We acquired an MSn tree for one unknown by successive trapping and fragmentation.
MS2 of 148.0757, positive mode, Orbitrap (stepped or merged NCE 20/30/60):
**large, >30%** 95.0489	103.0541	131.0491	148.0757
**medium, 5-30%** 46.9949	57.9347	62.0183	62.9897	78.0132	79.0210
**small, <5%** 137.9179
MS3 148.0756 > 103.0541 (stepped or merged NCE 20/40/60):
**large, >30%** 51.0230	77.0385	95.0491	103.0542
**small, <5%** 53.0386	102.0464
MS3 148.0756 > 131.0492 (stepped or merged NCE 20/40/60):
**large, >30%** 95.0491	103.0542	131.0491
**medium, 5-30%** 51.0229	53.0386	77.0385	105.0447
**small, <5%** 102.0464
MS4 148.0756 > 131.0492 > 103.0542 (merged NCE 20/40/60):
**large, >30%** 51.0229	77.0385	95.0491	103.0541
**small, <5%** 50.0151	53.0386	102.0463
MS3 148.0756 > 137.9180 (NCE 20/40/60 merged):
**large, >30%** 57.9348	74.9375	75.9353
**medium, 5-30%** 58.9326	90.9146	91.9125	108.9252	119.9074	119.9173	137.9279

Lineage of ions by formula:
C9H10NO+ -(CH3NO)-> C8H7+
C9H10NO+ -(H3N)-> C9H7O+ -(CO)-> C8H7+
Q: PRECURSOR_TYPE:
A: [M+H]+
Q: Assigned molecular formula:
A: C9H9NO
Q: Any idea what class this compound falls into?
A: Cinnamic acids and derivatives / Cinnamic acid amides
Q: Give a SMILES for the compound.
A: NC(=O)C=Cc1ccccc1
Q: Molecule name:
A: Cinnamamide
Q: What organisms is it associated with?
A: Penstemon whippleanus
